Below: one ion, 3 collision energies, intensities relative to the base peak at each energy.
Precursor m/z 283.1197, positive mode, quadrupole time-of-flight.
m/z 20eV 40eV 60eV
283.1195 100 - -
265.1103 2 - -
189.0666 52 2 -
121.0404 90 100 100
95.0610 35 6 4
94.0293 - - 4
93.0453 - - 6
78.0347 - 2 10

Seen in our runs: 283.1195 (C15H15N4O2+) tops the low-energy scan, 121.0404 (C6H5N2O+) tops the high-energy scan.
- Note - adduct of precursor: [M+H]+
- Fragmentation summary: 189.0666 C10H9N2O2+; 121.0404 C6H5N2O+; 95.0610 C5H7N2+
- Which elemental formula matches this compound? C15H14N4O2
- What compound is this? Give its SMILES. O=C(Nc1cccnc1)C1(C(=O)Nc2cccnc2)CC1
